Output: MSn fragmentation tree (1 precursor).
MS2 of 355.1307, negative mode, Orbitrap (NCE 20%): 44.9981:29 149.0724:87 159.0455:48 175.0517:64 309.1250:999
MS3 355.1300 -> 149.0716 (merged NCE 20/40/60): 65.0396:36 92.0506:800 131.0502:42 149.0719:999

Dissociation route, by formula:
C19H19N2O5- -(C11H10O4)-> C8H9N2O-
Question: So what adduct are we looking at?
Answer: [M+HCOO]-
Question: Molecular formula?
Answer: C18H18N2O3
Question: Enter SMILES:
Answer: c1ccc2c(c1)C(C(=O)Nc1cccc(C(=O)NC)c1)CCO2
